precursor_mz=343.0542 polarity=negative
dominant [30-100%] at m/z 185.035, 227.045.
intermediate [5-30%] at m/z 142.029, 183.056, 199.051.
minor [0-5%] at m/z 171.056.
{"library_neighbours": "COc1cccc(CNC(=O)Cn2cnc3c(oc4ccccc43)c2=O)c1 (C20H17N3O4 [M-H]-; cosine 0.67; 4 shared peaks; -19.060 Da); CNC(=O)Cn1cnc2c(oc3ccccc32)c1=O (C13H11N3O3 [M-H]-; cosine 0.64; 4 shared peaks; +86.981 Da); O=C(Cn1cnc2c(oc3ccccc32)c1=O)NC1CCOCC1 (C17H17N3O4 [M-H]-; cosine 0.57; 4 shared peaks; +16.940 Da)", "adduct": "[M+HCOO]-", "formula": "C13H9F3N2O3", "fragments": "227.045 C12H7N2O3-, 199.051 C11H7N2O2-, 185.035 C10H5N2O2-", "groups": "alcohol; benzene ring; furan; pyrimidine; trifluoromethyl", "smiles": "c12ccccc1oc1c(=O)n(CC(O)C(F)(F)F)cnc12", "instrument": "Bruker timsTOF Pro 2", "collision_energy": "40 eV", "ccs": "179.2"}
